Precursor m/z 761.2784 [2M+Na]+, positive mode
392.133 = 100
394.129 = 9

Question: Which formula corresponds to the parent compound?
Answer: C18H27NO3S2
Question: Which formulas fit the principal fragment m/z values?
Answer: 392.133 C18H27NNaO3S2+
Question: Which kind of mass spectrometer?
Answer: Bruker timsTOF Pro 2
Question: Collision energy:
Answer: stepped 20/40/60 eV
Question: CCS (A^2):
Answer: 256.2
